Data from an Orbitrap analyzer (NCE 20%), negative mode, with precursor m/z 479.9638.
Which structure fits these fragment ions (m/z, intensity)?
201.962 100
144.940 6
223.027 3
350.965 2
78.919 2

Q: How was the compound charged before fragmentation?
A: [M-H]-
Q: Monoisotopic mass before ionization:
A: 480.9708
Q: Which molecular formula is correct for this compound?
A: C18H14BrCl2N5O2
Q: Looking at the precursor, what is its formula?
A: C18H13BrCl2N5O2-
Q: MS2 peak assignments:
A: 223.027 C10H8ClN2O2-; 144.940 C3H2BrN2-
Q: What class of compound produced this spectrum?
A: Organoheterocyclic compounds > Pyridines and derivatives > Pyrazolylpyridines
Q: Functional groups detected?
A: amide; benzene ring; pyridine; pyrazole; aryl chloride; aryl bromide
Q: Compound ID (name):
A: Chlorantraniliprole
Q: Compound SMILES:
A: CNC(=O)c1cc(Cl)cc(C)c1NC(=O)c1cc(Br)nn1-c1ncccc1Cl
